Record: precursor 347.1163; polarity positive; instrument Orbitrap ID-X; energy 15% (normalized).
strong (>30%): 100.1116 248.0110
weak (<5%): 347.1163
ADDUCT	[M+H]+
FORMULA	C18H19ClN2O3
SMILES	CC1CCN(C(=O)c2cc(Cl)ccc2NC(=O)c2ccco2)CC1
